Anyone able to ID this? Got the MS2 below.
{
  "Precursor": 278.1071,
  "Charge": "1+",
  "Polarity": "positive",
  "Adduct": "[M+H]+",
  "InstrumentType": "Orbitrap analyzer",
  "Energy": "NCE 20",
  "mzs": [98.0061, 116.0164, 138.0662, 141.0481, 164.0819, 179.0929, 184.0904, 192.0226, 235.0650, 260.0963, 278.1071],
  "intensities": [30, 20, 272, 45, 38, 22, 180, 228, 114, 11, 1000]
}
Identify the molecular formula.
C12H15N5OS
Structure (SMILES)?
O=C(c1ccn[nH]1)N1CCN(Cc2cscn2)CC1
